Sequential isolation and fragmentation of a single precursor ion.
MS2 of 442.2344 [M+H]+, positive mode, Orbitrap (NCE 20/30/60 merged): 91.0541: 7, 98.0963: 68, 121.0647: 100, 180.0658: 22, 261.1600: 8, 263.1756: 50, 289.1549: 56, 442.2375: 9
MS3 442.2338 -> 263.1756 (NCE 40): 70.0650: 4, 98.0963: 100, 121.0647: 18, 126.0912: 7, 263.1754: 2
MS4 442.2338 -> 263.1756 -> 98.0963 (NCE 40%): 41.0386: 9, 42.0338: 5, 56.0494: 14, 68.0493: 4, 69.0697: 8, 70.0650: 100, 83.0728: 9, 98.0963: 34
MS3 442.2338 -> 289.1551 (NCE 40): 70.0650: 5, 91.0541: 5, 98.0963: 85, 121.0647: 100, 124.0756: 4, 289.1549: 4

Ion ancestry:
C24H32N3O5+ -(C9H9NO3)-> C15H23N2O2+ -(C9H11NO2)-> C6H12N+
C24H32N3O5+ -(C8H11NO2)-> C16H21N2O3+
FORMULA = C24H31N3O5
SMILES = COc1cccc(CNC(=O)C2(C)CCCN(C(=O)Nc3cc(OC)cc(OC)c3)C2)c1
NAME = N1-(3,5-DIMETHOXYPHENYL)-N3-[(3-METHOXYPHENYL)METHYL]-3-METHYLPIPERIDINE-1,3-DICARBOXAMIDE
